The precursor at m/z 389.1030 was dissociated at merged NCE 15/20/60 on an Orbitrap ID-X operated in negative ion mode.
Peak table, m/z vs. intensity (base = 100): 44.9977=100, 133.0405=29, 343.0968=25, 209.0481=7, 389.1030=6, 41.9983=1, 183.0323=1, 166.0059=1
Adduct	[M+HCOO]-
Neutral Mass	344.1040
Candidate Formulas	C20H18F2OS (+0.4 ppm), C7H17F5N6O2S (-1.7 ppm), C17H17ClN4O2 (+2.3 ppm); 49 CHNOPSFCl formulas within 5 ppm
Formula	C17H17ClN4O2
Precursor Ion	C18H18ClN4O4-
Smiles	O=C(NCCn1cc(-c2ccoc2)cn1)NCc1ccc(Cl)cc1
